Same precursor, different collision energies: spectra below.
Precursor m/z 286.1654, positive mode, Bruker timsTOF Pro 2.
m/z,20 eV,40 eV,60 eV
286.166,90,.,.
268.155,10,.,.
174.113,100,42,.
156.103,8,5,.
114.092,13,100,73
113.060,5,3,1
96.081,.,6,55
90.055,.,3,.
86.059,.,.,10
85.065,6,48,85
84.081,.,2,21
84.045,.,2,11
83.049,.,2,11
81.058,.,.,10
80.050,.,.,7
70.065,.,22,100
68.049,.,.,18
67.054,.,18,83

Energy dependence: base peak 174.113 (C8H16NO3+) at low CE -> 70.065 (C4H8N+) at high CE.
{"adduct": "[M+H]+", "fragments": "174.113 C8H16NO3+; 114.092 C6H12NO+; 96.081 C6H10N+; 86.059 C4H8NO+; 85.065 C5H9O+; 84.081 C5H10N+; 84.045 C4H6NO+; 83.049 C5H7O+", "formula": "C14H23NO5", "smiles": "C1COCC(C(=O)N(CCC(=O)O)CC2CCCO2)C1"}
